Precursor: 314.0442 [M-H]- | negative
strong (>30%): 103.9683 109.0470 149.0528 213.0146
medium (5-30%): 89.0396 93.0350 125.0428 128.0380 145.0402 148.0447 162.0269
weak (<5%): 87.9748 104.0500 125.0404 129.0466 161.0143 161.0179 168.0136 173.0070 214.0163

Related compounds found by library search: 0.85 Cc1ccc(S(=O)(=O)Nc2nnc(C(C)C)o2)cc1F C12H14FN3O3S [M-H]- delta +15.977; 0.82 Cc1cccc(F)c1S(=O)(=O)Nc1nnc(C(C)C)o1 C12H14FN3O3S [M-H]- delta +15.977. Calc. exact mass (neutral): 315.0511. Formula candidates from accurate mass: C12H14FN3O2S2 (+1.0 ppm), C9H15FNO8P (-1.4 ppm), C11H10FN3O7 (+3.8 ppm), C19H9NO4 (-5.3 ppm), C8H10FN9S2 (+9.6 ppm); 70 CHNOPSFCl formulas within 10 ppm. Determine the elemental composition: C12H14FN3O2S2. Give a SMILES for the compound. Cc1ccc(S(=O)(=O)Nc2nnc(C(C)C)s2)c(F)c1. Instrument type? Bruker timsTOF Pro 2. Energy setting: 60 eV. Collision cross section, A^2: 171.4.
